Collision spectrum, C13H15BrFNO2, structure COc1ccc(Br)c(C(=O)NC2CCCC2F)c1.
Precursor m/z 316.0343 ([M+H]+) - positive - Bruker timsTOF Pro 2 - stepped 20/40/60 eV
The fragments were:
mz = 78.0471, 108.0578, 154.9500, 156.9656, 169.9373, 171.9527, 184.9607, 186.9762, 212.9555, 229.9820, 296.0286, 316.0348
I(rel) = 8, 3, 11, 2, 23, 4, 19, 2, 100, 18, 7, 26
CCS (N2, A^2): 159.2
